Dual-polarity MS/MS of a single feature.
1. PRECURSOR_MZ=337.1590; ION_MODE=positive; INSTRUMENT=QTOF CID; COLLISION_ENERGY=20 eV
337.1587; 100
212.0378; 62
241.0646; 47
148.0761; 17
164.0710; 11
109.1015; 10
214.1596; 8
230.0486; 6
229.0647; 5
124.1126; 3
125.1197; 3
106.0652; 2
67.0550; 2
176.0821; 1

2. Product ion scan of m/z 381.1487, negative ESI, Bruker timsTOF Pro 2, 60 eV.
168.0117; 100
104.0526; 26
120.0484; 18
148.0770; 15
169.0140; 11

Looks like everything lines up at 336.1517 from 337.1590 as [M+H]+, 336.1505 from 381.1487 as [M+HCOO]- neutral.
What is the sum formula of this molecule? C17H24N2O3S. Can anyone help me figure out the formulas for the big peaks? from the [M+HCOO]- precursor, 168.0117 C7H6NO2S-, 148.0770 C9H10NO-, 120.0484 C4H10NOS-, 104.0526 C4H10NS-. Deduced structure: CC(=O)NCc1ccc(S(=O)(=O)N2CC3(CCCCC3)C2)cc1.
